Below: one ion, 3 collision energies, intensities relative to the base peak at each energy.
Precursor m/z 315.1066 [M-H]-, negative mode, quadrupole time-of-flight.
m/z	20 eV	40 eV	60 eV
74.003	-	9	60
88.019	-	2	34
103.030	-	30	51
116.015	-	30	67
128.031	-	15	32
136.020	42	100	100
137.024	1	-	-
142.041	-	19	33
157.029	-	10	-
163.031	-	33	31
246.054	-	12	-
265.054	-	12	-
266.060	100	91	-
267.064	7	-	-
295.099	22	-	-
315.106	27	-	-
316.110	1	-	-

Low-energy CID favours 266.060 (C14H7FN4O-), whereas high-energy CID favours 136.020 (C7H3FNO-).
fragments	295.099 C16H12FN4O-, 266.060 C14H7FN4O-, 265.054 C14H6FN4O-, 246.054 C14H6N4O-, 163.031 C8H4FN2O-, 142.041 C8H4N3-, 136.020 C7H3FNO-, 128.031 C6H4F2N-
formula	C16H14F2N4O
smiles	CCN(CC(=O)Nc1c(F)cccc1F)c1ccc(C#N)nc1
